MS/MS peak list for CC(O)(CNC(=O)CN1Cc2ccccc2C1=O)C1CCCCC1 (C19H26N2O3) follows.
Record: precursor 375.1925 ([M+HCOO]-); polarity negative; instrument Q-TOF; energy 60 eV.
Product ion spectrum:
77.0393 (38, C6H5-), 91.0544 (346, C7H7-), 102.0337 (37, C7H4N-), 116.0495 (103, C8H6N-), 125.0973 (58, C8H13O-), 128.0503 (217, C9H6N-), 131.0374 (90, C8H5NO-), 132.0448 (482, C8H6NO-), 144.0455 (999, C9H6NO-), 146.0607 (226, C9H8NO-), 148.0762 (44, C9H10NO-)
